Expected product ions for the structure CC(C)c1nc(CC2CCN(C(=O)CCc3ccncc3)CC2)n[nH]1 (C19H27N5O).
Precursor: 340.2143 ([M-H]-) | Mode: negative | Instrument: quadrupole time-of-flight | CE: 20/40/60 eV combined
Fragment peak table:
108.057 : 0.03
123.080 : 0.12
149.072 : 0.03
163.111 : 0.02
178.135 : 0.03
190.135 : 0.04
191.130 : 0.07
207.162 : 0.94
340.215 : 1.00
Ion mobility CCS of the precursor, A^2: 191.6
